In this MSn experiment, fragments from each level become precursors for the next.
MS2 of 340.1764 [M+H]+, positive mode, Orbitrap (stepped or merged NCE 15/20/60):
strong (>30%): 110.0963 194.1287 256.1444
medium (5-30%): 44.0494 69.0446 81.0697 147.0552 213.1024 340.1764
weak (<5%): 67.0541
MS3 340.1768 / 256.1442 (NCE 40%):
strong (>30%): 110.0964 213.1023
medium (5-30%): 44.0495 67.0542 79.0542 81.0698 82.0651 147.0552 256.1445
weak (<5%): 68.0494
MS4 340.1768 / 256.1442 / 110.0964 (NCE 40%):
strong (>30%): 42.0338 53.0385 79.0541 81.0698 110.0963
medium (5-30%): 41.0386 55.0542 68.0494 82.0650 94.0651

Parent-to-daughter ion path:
C18H22N5O2+, minus C3H4N2O gives C15H18N3O+, minus C8H6N2O gives C7H12N+
Elemental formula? C18H21N5O2. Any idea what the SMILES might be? Cc1noc(CN2CCC(Cn3cnc4ccccc4c3=O)CC2)n1.
